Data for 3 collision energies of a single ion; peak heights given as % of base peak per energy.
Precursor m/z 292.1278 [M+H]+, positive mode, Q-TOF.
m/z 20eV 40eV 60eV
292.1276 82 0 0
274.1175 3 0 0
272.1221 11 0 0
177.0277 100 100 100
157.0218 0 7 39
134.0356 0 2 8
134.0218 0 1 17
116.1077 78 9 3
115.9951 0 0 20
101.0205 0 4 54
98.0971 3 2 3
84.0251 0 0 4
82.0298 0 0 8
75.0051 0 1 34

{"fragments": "272.1221 C12H16F2N3O2+; 177.0277 C6H4F3N2O+; 134.0218 C5H3F3N+; 116.1077 C6H14NO+", "formula": "C12H16F3N3O2", "smiles": "Cc1[nH]nc(C(F)(F)F)c1C(=O)N1CCCOC(C)C1"}
